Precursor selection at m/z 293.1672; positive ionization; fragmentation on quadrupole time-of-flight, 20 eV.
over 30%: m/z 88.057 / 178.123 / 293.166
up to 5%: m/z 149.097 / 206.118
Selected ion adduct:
[M+H]+
What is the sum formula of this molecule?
C16H21FN2O2
Contained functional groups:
amide, secondary amine, benzene ring, pyrrolidine
Which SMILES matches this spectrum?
CCOc1ccc2c(c1)CN(C(=O)C1CC(F)CN1)CC2
